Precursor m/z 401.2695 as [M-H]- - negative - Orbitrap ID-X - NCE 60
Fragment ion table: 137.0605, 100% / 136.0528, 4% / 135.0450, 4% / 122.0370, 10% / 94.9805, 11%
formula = C25H38O4
rdbe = 7
class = Alcohols and polyols
groups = ketone; alcohol
smiles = CC1=CCC2(C)C(=O)C(O)=C(C(C)CO)C2CC=C(C)C(O)CCC(C)=CCC1
name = Terpestacin
